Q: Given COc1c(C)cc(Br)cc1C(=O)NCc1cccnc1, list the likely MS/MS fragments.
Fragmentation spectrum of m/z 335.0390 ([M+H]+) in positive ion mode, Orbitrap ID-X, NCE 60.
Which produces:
65.0385 2
80.0494 4
90.0464 2
92.0495 13
92.0620 6
107.0604 100
108.0682 36
109.0761 2
118.0414 2
168.9649 16
170.9442 2
183.9521 6
196.9710 2
211.9470 4
226.9705 66
